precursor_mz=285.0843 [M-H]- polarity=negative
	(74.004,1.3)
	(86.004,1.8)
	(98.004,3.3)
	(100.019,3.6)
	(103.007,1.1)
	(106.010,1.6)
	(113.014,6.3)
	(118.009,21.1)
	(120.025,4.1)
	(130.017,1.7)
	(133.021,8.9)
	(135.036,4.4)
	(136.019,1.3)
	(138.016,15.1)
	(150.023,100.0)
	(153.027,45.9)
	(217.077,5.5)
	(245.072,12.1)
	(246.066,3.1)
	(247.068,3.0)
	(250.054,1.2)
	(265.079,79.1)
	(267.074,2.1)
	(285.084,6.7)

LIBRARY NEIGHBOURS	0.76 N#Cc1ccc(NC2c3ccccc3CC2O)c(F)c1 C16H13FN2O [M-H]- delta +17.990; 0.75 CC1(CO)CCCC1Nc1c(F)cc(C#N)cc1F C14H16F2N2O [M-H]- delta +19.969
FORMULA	C16H12F2N2O
SMILES	N#Cc1cc(F)c(NC2c3ccccc3CC2O)c(F)c1
INSTRUMENT	Bruker timsTOF Pro 2
COLLISION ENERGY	stepped 20/40/60 eV
CCS	161.9
